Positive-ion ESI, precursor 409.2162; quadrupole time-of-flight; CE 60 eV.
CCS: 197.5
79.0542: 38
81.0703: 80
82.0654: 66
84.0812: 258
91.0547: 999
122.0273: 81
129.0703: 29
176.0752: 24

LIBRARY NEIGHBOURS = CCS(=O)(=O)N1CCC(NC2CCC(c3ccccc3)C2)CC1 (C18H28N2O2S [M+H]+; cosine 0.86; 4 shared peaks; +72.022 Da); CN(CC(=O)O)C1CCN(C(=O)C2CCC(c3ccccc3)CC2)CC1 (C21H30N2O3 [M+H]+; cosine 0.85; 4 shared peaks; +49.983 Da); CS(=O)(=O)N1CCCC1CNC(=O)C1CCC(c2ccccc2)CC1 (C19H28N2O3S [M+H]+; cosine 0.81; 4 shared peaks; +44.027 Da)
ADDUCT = [M+H]+
FORMULA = C21H32N2O4S
FRAGMENTS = 122.0273 C3H8NO2S+, 91.0547 C7H7+, 84.0812 C5H10N+, 82.0654 C5H8N+, 81.0703 C6H9+, 79.0542 C6H7+
GROUPS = amide, alcohol, sulfonamide, benzene ring, piperidine
SMILES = CCS(=O)(=O)N1CCC(C(=O)N(Cc2ccccc2)CC2(O)CCCC2)CC1
